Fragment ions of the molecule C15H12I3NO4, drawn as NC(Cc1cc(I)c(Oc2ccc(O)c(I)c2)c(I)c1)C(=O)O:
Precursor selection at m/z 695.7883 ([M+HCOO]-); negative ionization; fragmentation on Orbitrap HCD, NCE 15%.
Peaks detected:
72.008 (Intensität 24)
126.904 (Intensität 100)
649.782 (Intensität 58)
